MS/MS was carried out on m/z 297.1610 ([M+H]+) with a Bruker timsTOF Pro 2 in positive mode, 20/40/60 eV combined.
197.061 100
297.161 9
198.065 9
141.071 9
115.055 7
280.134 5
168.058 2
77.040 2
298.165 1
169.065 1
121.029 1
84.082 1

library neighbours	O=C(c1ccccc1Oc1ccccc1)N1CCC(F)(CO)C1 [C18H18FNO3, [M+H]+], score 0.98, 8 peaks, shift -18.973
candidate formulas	C18H20N2O2 (+4.2 ppm), C11H17FN8O (+9.4 ppm), C8H24N8S2 (-9.5 ppm); 25 CHNOPSFCl formulas within 10 ppm
formula	C18H20N2O2
smiles	NC1CCCN(C(=O)c2ccccc2Oc2ccccc2)C1
